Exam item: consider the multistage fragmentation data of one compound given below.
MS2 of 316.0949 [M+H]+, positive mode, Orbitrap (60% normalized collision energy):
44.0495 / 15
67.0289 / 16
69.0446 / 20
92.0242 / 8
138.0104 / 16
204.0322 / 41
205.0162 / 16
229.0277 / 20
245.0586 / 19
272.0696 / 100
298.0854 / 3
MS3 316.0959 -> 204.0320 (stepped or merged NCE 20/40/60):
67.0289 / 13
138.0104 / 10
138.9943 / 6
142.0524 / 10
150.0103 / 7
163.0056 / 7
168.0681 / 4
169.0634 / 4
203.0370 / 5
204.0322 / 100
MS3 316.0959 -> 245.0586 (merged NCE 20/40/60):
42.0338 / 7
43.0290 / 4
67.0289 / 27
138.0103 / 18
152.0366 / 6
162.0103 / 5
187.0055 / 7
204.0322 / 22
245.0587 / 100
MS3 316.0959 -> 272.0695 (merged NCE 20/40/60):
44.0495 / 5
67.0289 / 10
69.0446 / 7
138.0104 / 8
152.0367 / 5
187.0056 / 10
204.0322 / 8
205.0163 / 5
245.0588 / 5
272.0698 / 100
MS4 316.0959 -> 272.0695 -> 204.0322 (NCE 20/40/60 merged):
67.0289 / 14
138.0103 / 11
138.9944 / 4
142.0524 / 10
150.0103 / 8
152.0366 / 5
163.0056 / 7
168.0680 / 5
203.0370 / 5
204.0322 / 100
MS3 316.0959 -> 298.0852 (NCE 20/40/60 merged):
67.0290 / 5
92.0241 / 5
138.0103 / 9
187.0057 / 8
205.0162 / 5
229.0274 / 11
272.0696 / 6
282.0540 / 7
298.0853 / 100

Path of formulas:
C15H15ClN5O+ -(C5H8N2O)-> C10H7ClN3+
C15H15ClN5O+ -(C3H5NO)-> C12H10ClN4+
C15H15ClN5O+ -(C2H4O)-> C13H11ClN5+ -(C3H4N2)-> C10H7ClN3+
C15H15ClN5O+ -(H2O)-> C15H13ClN5+
FORMULA	C15H14ClN5O
SMILES	N#Cc1c(N)nc(N2CCOCC2)nc1-c1ccc(Cl)cc1
